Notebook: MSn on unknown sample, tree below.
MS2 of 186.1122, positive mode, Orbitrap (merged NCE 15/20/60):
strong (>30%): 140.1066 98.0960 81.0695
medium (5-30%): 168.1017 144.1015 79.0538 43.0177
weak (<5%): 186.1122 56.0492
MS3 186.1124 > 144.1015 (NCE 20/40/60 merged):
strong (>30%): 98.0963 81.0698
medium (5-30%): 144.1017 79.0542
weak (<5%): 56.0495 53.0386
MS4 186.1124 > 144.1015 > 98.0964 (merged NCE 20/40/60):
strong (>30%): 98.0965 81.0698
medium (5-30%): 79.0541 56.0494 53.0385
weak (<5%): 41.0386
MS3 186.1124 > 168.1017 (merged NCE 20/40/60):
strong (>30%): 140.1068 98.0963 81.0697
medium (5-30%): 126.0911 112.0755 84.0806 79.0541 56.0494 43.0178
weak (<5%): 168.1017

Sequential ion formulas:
C9H16NO3+ -(C2H2O)-> C7H14NO2+ -(CH2O2)-> C6H12N+
C9H16NO3+ -(H2O)-> C9H14NO2+
Q: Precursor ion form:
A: [M+H]+
Q: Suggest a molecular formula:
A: C9H15NO3
Q: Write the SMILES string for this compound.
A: CC(=O)NC(C(=O)O)C1CCCC1
